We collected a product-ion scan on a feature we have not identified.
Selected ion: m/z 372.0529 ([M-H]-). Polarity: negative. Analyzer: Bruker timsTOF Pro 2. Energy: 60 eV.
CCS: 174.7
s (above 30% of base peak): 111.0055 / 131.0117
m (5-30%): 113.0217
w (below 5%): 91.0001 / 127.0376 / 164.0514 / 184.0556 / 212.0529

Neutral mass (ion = [M-H]-): 372.0529 + 1.0073 = 373.0602 Da.
For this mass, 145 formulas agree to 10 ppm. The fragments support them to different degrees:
C14H8F5N5O2 +1.0 ppm, 100%
C16H14F3NO4S +1.6 ppm, 100%
C17H10F3N5S -1.9 ppm, 100%
C11H9F6N5O3 -2.1 ppm, 100%
C19H11ClF3N3 +2.2 ppm, 100%
Tied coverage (C16H14F3NO4S / C14H8F5N5O2). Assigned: C16H14F3NO4S | +1.6 ppm | RDBE 9
Taking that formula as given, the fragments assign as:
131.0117 C6H2F3-, loss of C10H11NO4S
111.0055 C6HF2-, loss of C10H12FNO4S
Here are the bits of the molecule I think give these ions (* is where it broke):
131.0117 *c1ccc(F)c(F)c1F
Solution: N-[1-(2,3-dihydro-1,4-benzodioxin-6-yl)ethyl]-2,3,4-trifluorobenzene-1-sulfonamide (C16H14F3NO4S), SMILES CC(NS(=O)(=O)c1ccc(F)c(F)c1F)c1ccc2c(c1)OCCO2.
